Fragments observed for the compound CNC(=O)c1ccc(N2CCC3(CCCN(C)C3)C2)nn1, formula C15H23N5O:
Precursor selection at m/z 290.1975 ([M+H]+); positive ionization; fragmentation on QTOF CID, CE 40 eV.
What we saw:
| m/z | rel. int. |
|---|---|
| 110.0973 | 14 |
| 124.1129 | 29 |
| 138.0671 | 7 |
| 138.1286 | 20 |
| 165.0778 | 100 |
| 179.0943 | 6 |
| 259.1566 | 19 |
| 290.1989 | 21 |
